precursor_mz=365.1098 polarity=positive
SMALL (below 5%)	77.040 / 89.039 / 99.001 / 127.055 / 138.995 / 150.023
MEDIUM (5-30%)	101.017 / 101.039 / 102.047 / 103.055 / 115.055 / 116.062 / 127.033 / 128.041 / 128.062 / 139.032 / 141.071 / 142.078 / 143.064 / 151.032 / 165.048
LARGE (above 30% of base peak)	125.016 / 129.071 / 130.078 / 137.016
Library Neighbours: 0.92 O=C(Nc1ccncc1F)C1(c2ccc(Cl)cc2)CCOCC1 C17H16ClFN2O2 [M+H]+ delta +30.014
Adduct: [M+H]+
Formula: C18H21ClN2O2S
Fragments: 143.064 C6H11N2S+, 139.032 C8H8Cl+, 137.016 C6H5N2S+, 130.078 C10H10+, 129.071 C10H9+, 125.016 C7H6Cl+, 115.055 C9H7+, 103.055 C8H7+
Groups: amide; benzene ring; thiazole; aryl chloride
Smiles: c1(C(C)C)cnc(NC(=O)C2(c3ccc(Cl)cc3)CCOCC2)s1
Instrument: Bruker timsTOF Pro 2
Collision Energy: 60 eV
Ccs: 189.4
